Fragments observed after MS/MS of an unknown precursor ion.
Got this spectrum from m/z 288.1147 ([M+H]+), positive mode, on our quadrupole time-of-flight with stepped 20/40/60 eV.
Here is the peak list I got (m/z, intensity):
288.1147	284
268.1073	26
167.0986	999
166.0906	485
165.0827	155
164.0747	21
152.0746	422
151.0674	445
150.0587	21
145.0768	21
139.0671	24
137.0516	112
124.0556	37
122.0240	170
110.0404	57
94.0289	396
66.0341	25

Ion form [M+H]+; neutral M computed as 288.1147 - 1.0073 = 287.1074.
Formula: C15H14FN3O2, +1.5 ppm, RDBE 10 (one of 31 candidates at 10 ppm).
Reading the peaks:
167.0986 C9H12FN2+, loss of C6H3NO2
166.0906 C9H11FN2+, loss of C6H4NO2
152.0746 C8H9FN2+, loss of C7H6NO2
151.0674 C8H8FN2+, loss of C7H7NO2
94.0289 C5H4NO+, loss of C10H11FN2O
Parts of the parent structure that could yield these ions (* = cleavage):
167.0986 *N1CCN(C)c2cc(F)ccc21
166.0906 *N1CCN(C)c2cc(F)ccc21
152.0746 *N1CCN(*)c2cc(F)ccc21
151.0674 *N1CCN(*)c2cc(F)ccc21
Formula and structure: C15H14FN3O2; CN1CCN(C(=O)c2ncccc2O)c2ccc(F)cc21
